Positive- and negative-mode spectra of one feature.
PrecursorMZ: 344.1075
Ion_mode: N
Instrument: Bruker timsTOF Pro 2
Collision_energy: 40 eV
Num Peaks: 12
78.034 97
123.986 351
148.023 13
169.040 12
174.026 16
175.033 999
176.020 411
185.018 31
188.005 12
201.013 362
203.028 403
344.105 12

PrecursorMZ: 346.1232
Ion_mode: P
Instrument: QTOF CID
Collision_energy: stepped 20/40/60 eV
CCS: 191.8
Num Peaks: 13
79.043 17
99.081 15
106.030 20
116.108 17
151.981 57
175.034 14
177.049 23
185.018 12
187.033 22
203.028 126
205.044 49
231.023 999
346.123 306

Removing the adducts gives 345.1148 from 344.1075 as [M-H]-; 345.1159 from 346.1232 as [M+H]+.
FORMULA	C17H19N3O3S
FRAGMENTS	from the [M-H]- precursor, 203.028 C10H7N2OS-, 201.013 C10H5N2OS-, 175.033 C9H7N2S-, 123.986 C5H2NOS-, 78.034 C5H4N-
SMILES	n1ccc(C(=O)Nc2ccsc2C(=O)NC2CCCOCC2)cc1
